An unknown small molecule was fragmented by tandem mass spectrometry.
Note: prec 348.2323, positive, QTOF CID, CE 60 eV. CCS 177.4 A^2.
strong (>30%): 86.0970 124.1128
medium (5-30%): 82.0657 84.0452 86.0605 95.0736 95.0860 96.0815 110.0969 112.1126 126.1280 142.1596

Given [M+H]+, one obtains M = 348.2323 - 1.0073 = 347.2250 Da.
Formula: C16H33N3O3S, +2.2 ppm, RDBE 2 (one of 17 candidates at 10 ppm).
MS2 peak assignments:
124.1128 C8H14N+, loss of C8H20N2O3S
112.1126 C7H14N+, loss of C9H20N2O3S
96.0815 C6H10N+, loss of C10H24N2O3S
95.0860 C7H11+, loss of C9H23N3O3S
86.0970 C5H12N+, loss of C11H22N2O3S
86.0605 C4H8NO+, loss of C12H26N2O2S
84.0452 C4H6NO+, loss of C12H28N2O2S
Bond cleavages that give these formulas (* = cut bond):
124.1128 *CCCC1CCN(*)CC1
112.1126 *CCCN(CC)CC
96.0815 *CC1CCN(*)CC1
86.0970 *CN(CC)CC
Identified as CCN(CC)CCCC1CCN(S(=O)(=O)N2CCOCC2)CC1 (molecular formula C16H33N3O3S).
